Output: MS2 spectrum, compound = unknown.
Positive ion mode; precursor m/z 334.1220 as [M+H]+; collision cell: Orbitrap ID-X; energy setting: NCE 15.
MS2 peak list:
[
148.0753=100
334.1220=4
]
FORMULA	C16H19N3O3S
SMILES	CCOC(=O)c1sc(NC(=O)c2ccc(N(C)C)cc2)nc1C
